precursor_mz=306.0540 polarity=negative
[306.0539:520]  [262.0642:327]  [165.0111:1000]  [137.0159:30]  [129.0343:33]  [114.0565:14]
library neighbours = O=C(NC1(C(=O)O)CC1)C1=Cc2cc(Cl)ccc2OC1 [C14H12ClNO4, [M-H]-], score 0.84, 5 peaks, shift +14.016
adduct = [M-H]-
candidate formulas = C15H14ClNO4 (+0.5 ppm), C9H15ClN5O3P (+3.8 ppm), C13H13N3O4S (-4.6 ppm), C11H10ClN7O2 (+9.2 ppm); 64 CHNOPSFCl formulas within 10 ppm
formula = C15H14ClNO4
fragments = 262.0642 C14H13ClNO2-, 165.0111 C9H6ClO-, 129.0343 C9H5O-
neutral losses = CO2 (carbon dioxide) to 262.0642
smiles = O=C(O)C1CCN(C(=O)C2=Cc3cc(Cl)ccc3OC2)C1
instrument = Bruker timsTOF Pro 2
collision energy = 20/40/60 eV combined
ccs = 250.7
